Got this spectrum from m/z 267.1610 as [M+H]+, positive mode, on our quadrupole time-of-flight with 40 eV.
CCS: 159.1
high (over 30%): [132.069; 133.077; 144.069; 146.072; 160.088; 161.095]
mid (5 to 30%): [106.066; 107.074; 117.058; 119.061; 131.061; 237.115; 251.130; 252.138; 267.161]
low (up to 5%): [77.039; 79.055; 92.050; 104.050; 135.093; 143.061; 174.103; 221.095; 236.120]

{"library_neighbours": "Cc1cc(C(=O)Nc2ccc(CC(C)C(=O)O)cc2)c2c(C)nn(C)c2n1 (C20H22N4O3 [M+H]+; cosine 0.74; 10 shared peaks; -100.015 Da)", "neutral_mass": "266.1531", "candidate_formulas": "C13H27FS2 (-0.4 ppm), C16H18N4 (+2.2 ppm), C13H24F2OS (+8.0 ppm), C11H24FN2O2P (-8.3 ppm); 12 CHNOPSFCl formulas within 10 ppm", "formula": "C16H18N4", "smiles": "Cc1cccc(CN(C)c2nc3ccccc3n2C)n1"}
